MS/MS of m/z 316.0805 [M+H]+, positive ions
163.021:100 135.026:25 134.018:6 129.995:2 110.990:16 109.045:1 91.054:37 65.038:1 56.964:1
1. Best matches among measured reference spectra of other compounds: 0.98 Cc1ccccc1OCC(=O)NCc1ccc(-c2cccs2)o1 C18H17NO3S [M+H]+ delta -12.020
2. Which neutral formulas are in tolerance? C11H13F4NO5 (+0.8 ppm), C17H14FNO2S (+0.9 ppm), C12H10ClN9 (-4.9 ppm); 29 CHNOPSFCl formulas within 5 ppm
3. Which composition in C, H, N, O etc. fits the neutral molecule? C17H14FNO2S
4. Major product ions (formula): 163.021 C9H7OS+; 135.026 C8H7S+; 134.018 C8H6S+; 91.054 C7H7+
5. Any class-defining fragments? 91.054 = benzyl/tropylium
6. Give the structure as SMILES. O=C(Cc1ccc(F)cc1)NCc1ccc(-c2cccs2)o1
7. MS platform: Orbitrap ID-X
8. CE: 60% (normalized)
